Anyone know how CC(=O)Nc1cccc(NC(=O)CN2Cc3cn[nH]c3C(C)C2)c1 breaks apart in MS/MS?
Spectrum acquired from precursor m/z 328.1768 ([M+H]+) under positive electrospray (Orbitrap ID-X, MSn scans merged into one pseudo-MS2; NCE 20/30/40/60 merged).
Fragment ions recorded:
strong (>30%): 93.0572 [C6H7N+] 94.0651 [C6H8N+] 109.0759 [C6H9N2+] 121.0760 [C7H9N2+] 150.1025 [C8H12N3+] 163.0865 [C9H11N2O+]
medium (5-30%): 65.0385 [C5H5+] 77.0385 [C6H5+] 81.0447 [C4H5N2+] 107.0603 [C6H7N2+] 138.1024 [C7H12N3+] 328.1768 [C17H22N5O2+]
